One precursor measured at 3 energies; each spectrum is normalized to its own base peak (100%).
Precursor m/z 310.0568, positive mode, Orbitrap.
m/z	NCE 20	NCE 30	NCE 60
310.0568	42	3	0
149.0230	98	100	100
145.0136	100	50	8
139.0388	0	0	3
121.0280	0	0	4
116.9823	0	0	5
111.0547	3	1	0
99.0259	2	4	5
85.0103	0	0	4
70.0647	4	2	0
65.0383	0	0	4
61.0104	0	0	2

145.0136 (C6H9S2+) is most intense at low collision energy but is overtaken by 149.0230 (C8H5O3+) at high collision energy.
1. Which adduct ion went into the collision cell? [M+H-H2O]+
2. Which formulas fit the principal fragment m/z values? 149.0230 C8H5O3+, 145.0136 C6H9S2+
3. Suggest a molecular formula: C14H17NO4S2
4. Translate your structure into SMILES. O=C(NCC1(O)CSCCSC1)c1ccc2c(c1)OCO2
